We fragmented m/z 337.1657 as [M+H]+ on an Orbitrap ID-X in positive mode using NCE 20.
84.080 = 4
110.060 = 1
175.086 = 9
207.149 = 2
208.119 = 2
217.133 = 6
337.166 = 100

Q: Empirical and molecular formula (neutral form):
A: C19H20N4O2
Q: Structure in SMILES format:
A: CCOc1ccccc1C(=O)NCc1cc(-c2ccncc2)nn1C
